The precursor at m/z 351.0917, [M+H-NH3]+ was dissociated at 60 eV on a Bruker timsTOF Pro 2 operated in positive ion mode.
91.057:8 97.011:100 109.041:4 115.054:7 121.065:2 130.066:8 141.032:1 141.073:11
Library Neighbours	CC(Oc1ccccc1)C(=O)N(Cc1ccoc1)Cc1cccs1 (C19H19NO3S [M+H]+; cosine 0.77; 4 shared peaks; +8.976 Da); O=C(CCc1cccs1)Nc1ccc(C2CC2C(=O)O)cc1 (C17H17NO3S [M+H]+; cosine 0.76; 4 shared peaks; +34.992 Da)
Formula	C18H17N5O2S
Fragments	130.066 C9H8N+; 115.054 C9H7+; 97.011 C5H5S+
Smiles	NC(=O)C1Cc2ccccc2CN1C(=O)c1cn(Cc2cccs2)nn1
